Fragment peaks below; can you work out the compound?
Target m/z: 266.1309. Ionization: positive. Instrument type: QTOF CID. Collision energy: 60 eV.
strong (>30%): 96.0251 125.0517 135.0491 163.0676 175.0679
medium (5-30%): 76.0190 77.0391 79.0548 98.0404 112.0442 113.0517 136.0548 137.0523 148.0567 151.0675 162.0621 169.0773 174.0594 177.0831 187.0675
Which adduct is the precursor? [M+H]+
Neutral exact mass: 265.1227
Deduce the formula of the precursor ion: C13H17FN3O2+
Fragment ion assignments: 187.0675 C11H8FN2+; 175.0679 C10H8FN2+; 163.0676 C9H8FN2+; 136.0548 C8H7FN+; 135.0491 C8H6FN+; 125.0517 C6H6FN2+; 96.0251 C5H3FN+; 77.0391 C6H5+
Write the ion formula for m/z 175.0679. C10H8FN2+
Anyone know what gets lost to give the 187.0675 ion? C2H9NO2
Assigned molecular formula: C13H16FN3O2
RDBE: 7
Groups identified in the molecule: amide; aniline nitrogen; pyridine; pyrrolidine; aryl fluoride
In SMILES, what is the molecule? C1CC2(C(N)=O)CN(c3ncccc3F)CC2CO1
